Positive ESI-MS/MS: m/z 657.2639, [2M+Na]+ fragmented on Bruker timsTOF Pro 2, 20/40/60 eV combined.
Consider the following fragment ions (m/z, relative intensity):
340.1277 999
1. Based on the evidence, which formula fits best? C16H19N3O4
